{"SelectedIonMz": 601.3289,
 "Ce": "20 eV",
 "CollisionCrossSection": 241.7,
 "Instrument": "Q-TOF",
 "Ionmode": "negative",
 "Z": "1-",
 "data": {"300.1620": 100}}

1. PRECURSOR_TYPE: [2M-H]-
2. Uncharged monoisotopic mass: 301.1678
3. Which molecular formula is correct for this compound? C18H23NO3
4. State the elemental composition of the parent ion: C36H45N2O6-
